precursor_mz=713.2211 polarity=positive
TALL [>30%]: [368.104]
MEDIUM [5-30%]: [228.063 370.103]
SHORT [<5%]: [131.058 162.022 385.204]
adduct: [2M+Na]+
neutral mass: 345.1147
formula: C17H19N3O3S
smiles: CC(Sc1nccn1C1CC1)C(=O)Nc1ccc2c(c1)OCCO2
instrument: Bruker timsTOF Pro 2
collision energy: stepped 20/40/60 eV
ccs: 260.1
